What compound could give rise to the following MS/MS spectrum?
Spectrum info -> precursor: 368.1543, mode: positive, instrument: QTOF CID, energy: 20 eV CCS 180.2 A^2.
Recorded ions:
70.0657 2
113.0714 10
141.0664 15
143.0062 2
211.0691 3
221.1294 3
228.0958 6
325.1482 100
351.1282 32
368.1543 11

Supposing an [M+H]+ ion, M works out to 368.1543 - 1.0073 = 367.1470 Da.
Mass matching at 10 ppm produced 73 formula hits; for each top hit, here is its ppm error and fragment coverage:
C9H25ClF2N7O2P +1.7 ppm, 84%
C18H23ClFN3O2 +2.0 ppm, 100%
C17H23FN3O3P +2.5 ppm, 100%
C11H25N7O3S2 +2.7 ppm, 98%
C16H19F2N5O3 +3.9 ppm, 98%
The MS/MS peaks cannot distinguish C18H23ClFN3O2 from C17H23FN3O3P. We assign C18H23ClFN3O2 (+2.0 ppm error, RDBE 8).
What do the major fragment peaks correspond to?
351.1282 C18H21ClFN2O2+, loss of ammonia (H3N)
325.1482 C17H23ClFN2O+, loss of isocyanic acid (CHNO)
228.0958 C12H16ClFN+, loss of C6H8N2O2
141.0664 C6H9N2O2+, loss of C12H15ClFN
113.0714 C5H9N2O+, loss of C13H15ClFNO
In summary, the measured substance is C1CCC(CNC(=O)C2CCCN2C(N)=O)(c2cccc(Cl)c2F)C1, of composition C18H23ClFN3O2.
